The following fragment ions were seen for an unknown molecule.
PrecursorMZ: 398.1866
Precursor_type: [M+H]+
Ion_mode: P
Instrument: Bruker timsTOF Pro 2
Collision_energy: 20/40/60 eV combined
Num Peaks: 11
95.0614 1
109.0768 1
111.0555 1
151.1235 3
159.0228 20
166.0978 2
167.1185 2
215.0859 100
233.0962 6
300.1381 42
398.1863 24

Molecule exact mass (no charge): 397.1784. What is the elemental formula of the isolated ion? C17H28N5O4S+. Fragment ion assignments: 300.1381 C13H22N3O3S+, 151.1235 C9H15N2+. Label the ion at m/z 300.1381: C13H22N3O3S+. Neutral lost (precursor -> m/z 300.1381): C4H6N2O. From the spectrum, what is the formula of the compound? C17H27N5O4S. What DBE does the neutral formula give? 7. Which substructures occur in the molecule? alcohol; sulfonamide; pyrrolidine; pyrazole. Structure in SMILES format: C1(O)CC(c2nc(CC)no2)N(S(=O)(=O)c2c(C)nn(CC(C)C)c2C)C1.
